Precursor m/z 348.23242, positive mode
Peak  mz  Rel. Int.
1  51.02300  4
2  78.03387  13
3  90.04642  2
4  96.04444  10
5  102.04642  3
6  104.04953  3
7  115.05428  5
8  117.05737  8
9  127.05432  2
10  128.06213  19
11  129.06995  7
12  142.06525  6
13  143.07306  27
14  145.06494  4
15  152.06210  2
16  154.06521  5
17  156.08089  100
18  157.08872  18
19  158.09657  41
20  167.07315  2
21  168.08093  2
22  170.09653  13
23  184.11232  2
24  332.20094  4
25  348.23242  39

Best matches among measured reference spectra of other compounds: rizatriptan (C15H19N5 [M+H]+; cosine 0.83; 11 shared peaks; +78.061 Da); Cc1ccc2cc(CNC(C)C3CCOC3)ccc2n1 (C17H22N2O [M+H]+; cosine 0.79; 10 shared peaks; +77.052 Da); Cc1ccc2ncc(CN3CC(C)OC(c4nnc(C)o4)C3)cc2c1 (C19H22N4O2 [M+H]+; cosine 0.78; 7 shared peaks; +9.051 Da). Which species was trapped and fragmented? [M+H]+. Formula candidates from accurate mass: C24H29NO (+0.7 ppm), C14H27F2N7O (+1.8 ppm), C14H30FN7S (-4.6 ppm); 9 CHNOPSFCl formulas within 5 ppm. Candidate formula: C24H29NO. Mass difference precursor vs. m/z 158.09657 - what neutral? C13H18O. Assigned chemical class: Androstane steroids. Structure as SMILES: CC12CCC(=O)C=C1CCC1C2CCC2(C)C(c3cccnc3)=CCC12. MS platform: Orbitrap ID-X, MSn scans merged into one pseudo-MS2. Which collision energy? NCE 20/40/60/75 merged.
